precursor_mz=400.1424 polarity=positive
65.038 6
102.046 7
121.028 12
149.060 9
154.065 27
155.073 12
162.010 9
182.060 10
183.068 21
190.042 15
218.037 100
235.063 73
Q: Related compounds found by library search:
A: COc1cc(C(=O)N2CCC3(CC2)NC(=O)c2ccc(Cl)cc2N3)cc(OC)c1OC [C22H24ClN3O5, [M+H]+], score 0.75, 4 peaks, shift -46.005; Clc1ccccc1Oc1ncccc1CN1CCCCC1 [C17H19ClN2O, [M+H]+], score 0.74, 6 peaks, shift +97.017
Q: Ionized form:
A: [M+H]+
Q: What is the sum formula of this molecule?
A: C21H22ClN3O3
Q: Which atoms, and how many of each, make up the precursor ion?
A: C21H23ClN3O3+
Q: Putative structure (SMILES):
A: CCOc1ccc(C(=O)N2CCC3(CC2)NC(=O)c2cccc(Cl)c2N3)cc1
Q: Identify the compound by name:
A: 8'-CHLORO-1-(4-ETHOXYBENZOYL)-3',4'-DIHYDRO-1'H-SPIRO[PIPERIDINE-4,2'-QUINAZOLIN]-4'-ONE
Q: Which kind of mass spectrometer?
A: Orbitrap ID-X, MSn scans merged into one pseudo-MS2
Q: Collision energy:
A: merged NCE 15/20/30/40/60
